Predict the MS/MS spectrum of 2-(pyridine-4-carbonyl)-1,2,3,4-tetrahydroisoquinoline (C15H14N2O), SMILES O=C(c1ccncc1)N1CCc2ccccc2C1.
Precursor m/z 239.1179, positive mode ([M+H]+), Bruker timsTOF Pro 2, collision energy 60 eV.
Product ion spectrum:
m/z	77.0388	78.0343	79.0421	80.0499	89.0389	90.0467	91.0544	95.0612	96.0449	103.0548	105.0705	115.0545	117.0577	130.0654	132.0811	142.0659
Int.	0.02	0.08	0.46	1.00	0.03	0.03	0.10	0.02	0.03	0.02	0.06	0.24	0.13	0.03	0.05	0.03
